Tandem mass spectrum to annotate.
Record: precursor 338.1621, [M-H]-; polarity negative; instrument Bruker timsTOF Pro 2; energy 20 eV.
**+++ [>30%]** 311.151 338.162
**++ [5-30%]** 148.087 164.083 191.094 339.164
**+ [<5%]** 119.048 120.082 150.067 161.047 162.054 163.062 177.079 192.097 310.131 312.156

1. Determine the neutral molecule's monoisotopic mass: 339.1695
2. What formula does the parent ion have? C18H20N5O2-
3. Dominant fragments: 310.131 C16H16N5O2-; 191.094 C9H11N4O-; 119.048 C8H7O-
4. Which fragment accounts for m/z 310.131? C16H16N5O2-
5. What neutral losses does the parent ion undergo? C2H4 (ethylene) to 310.131
6. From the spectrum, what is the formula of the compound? C18H21N5O2
7. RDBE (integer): 11
8. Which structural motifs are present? amide, aniline nitrogen, benzene ring, pyrimidine
9. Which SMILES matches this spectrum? CCN(CC(=O)Nc1c(C)cccc1C)c1ncnc2onc(C)c12
10. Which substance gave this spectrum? N-(2,6-dimethylphenyl)-2-[ethyl({3-methyl-[1,2]oxazolo[5,4-d]pyrimidin-4-yl})amino]acetamide
